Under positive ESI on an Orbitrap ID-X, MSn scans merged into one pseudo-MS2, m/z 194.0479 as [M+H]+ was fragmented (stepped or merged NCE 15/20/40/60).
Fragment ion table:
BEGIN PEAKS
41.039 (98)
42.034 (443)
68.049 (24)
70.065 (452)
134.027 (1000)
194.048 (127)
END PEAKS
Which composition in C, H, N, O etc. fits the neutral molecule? C6H11NO4S. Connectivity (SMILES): O=C(O)CCN1CCCS1(=O)=O.
